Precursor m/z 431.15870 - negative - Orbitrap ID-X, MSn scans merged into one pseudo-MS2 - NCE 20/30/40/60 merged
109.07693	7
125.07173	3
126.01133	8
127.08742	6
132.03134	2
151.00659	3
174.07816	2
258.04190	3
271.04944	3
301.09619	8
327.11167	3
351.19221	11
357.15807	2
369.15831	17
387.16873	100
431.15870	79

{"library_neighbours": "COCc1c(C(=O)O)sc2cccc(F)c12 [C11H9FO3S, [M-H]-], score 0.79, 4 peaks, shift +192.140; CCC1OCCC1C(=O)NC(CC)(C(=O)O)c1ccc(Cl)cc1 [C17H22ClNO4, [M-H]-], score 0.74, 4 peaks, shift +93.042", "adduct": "[M-H]-", "candidate_formulas": "C29H24N2S (-0.1 ppm), C20H28Cl2F2N4 (+0.2 ppm), C20H25ClN6O3 (-3.9 ppm), C13H24F4N8O2S (-4.5 ppm); 95 CHNOPSFCl formulas within 5 ppm", "formula": "C20H25ClN6O3", "class": "Organoheterocyclic compounds > Imidazopyrimidines > Purines and purine derivatives", "smiles": "CC(C)C(CO)Nc1nc(Nc2ccc(C(=O)O)c(Cl)c2)c2ncn(C(C)C)c2n1", "name": "Purvalanol B"}
